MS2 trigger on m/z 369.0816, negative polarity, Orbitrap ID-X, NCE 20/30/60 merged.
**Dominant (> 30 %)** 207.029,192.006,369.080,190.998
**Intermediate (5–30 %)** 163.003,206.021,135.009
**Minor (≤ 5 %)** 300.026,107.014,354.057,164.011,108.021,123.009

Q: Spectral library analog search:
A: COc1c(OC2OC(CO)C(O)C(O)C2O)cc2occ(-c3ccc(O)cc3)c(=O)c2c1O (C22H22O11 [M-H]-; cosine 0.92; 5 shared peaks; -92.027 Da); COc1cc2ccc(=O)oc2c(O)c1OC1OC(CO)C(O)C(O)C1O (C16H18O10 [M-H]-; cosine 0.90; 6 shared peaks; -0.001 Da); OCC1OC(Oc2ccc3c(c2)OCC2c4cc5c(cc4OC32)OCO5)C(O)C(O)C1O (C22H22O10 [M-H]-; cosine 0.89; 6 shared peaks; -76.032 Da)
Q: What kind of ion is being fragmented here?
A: [M-H]-
Q: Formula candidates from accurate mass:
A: C12H18Cl2F2N6O (+0.4 ppm), C11H17F6N2O3P (+2.1 ppm), C16H18O10 (-3.0 ppm), C18H21ClFO3P (-3.3 ppm); 78 CHNOPSFCl formulas within 5 ppm
Q: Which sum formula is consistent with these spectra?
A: C16H18O10
Q: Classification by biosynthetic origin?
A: Shikimates and Phenylpropanoids > Coumarins > Simple coumarins
Q: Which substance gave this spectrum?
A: Fraxin
Q: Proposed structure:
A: COc1cc2ccc(=O)oc2c(OC2OC(CO)C(O)C(O)C2O)c1O
